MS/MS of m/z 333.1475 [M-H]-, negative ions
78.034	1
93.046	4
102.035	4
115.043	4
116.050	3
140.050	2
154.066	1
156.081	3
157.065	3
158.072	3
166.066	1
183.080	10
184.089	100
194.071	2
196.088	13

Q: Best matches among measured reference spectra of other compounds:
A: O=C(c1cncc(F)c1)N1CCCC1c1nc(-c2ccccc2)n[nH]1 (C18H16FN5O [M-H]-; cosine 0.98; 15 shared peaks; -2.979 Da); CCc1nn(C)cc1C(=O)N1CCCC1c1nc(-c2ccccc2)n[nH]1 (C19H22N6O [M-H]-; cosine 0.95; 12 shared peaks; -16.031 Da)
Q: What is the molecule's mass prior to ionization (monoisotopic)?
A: 334.1542
Q: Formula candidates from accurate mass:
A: C18H18N6O (+1.7 ppm), C17H31ClS2 (-2.4 ppm), C17H23ClN4O (-3.8 ppm), C15H24F2N2O2S (+6.3 ppm), C14H26ClF3O3 (+7.5 ppm); 49 CHNOPSFCl formulas within 10 ppm
Q: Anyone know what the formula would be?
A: C18H18N6O
Q: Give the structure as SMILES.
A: n1c(-c2ccccc2)n[nH]c1C1CCCN1C(=O)c1ccnnc1C
Q: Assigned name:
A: 3-methyl-4-[2-(3-phenyl-1H-1,2,4-triazol-5-yl)pyrrolidine-1-carbonyl]pyridazine
Q: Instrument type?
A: Bruker timsTOF Pro 2
Q: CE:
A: 60 eV
Q: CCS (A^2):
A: 181.4
